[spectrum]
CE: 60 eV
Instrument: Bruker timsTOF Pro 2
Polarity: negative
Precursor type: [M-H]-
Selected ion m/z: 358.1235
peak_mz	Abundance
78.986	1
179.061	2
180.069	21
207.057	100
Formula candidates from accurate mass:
C18H21N3O3S (+1.2 ppm), C13H28Cl2N3O2P (+3.2 ppm), C16H26NO4PS (-3.5 ppm); 79 CHNOPSFCl formulas within 10 ppm
Predicted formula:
C18H21N3O3S
Determine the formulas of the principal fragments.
207.057 C13H7N2O-
Q: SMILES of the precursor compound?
CCn1c2ccccc2c2cc(NC(=O)CN(C)S(C)(=O)=O)ccc21
